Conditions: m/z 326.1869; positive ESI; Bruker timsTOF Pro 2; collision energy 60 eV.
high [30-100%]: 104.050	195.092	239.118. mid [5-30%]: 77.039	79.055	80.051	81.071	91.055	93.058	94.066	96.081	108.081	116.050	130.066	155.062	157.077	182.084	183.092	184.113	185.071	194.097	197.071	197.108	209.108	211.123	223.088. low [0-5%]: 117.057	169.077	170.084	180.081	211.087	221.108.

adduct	[M+H]+
formula	C19H23N3O2
groups	amide; alcohol; benzene ring; imidazole
smiles	O=C(c1nc(-c2ccccc2)n2c1CCCCC2)N1CC(CO)C1
